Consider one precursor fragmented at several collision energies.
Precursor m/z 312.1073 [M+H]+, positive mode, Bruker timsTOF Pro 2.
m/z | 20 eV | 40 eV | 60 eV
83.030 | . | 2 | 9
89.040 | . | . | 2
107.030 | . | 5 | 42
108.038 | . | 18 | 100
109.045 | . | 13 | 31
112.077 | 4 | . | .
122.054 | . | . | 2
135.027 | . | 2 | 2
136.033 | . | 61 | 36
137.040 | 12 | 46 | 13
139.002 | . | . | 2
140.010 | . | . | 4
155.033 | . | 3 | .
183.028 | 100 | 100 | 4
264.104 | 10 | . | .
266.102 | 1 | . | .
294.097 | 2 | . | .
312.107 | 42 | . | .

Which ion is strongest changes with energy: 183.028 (C9H8FOS+) at the low end, 108.038 (C7H5F+) at the high end.
{"formula": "C15H18FNO3S", "smiles": "c1cc(F)c(CSC)cc1C(=O)N1CCC(C(=O)O)CC1"}
